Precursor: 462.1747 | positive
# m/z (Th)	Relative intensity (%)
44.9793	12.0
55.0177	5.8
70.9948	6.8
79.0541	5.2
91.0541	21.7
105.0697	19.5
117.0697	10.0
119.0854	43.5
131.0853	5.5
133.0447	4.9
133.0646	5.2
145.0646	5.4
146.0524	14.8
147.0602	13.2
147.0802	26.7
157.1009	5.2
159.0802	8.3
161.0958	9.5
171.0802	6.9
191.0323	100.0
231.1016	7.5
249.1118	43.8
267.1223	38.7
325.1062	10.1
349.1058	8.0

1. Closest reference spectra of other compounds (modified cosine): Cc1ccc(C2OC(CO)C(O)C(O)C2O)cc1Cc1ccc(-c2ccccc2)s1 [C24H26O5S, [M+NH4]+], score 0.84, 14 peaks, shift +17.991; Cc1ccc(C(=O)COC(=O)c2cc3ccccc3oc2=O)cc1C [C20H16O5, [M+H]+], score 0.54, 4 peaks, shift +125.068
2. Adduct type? [M+NH4]+
3. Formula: C24H25FO5S
4. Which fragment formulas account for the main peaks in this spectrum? 325.1062 C20H18FOS+, 267.1223 C14H19O5+, 249.1118 C14H17O4+, 191.0323 C11H8FS+, 147.0802 C10H11O+, 119.0854 C9H11+, 105.0697 C8H9+, 91.0541 C7H7+
5. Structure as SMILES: Cc1ccc(C2OC(CO)C(O)C(O)C2O)cc1Cc1ccc(-c2ccc(F)cc2)s1
6. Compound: Canagliflozin
7. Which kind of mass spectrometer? Orbitrap ID-X, MSn scans merged into one pseudo-MS2
8. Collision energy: NCE 15/20/40/60 merged
